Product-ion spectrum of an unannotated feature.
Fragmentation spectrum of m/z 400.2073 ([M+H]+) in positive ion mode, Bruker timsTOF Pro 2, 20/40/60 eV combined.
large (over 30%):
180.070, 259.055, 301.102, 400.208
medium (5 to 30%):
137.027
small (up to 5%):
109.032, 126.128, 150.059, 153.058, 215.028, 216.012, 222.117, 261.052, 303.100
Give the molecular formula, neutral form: C19H30FN3O3S
Structure, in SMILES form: CC(C)N(CCN1CCCCCC1)C(=O)c1ccc(F)c(NS(C)(=O)=O)c1
